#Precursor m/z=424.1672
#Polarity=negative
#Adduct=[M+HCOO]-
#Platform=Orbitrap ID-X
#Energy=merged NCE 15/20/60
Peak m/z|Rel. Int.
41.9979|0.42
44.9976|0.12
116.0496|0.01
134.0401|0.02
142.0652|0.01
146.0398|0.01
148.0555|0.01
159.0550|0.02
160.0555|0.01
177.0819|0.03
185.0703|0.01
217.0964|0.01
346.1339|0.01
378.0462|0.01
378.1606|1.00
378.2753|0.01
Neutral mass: 379.1696
Proposed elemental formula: C22H22FN3O2
Unsaturation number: 13
Class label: Indolecarboxylic acids and derivatives
Write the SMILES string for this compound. COCCn1cc(C(=O)NCCc2c[nH]c3ccc(F)cc23)c2ccccc21
